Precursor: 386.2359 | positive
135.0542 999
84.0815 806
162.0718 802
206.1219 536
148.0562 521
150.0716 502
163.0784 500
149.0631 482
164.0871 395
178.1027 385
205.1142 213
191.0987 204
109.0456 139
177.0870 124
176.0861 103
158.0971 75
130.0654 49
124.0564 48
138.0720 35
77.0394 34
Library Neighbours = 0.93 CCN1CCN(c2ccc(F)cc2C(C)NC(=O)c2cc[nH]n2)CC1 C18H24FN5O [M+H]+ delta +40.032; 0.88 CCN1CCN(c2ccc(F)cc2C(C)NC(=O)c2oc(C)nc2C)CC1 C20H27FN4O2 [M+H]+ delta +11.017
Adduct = [M+H]+
Candidate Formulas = C20H35NO4S (-0.1 ppm), C21H28FN5O (+2.2 ppm), C13H29F2N7O4 (+9.6 ppm); 41 CHNOPSFCl formulas within 10 ppm
Formula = C21H28FN5O
Fragments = 206.1219 C12H15FN2+; 163.0784 C10H10FN+; 162.0718 C10H9FN+; 150.0716 C9H9FN+; 149.0631 C9H8FN+; 148.0562 C9H7FN+; 135.0542 C7H7N2O+; 84.0815 C5H10N+
Smiles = CCN1CCN(c2ccc(F)cc2C(C)NC(=O)c2n[nH]c3c2CCC3)CC1
Instrument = Bruker timsTOF Pro 2
Collision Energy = 60 eV
Ccs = 194.5
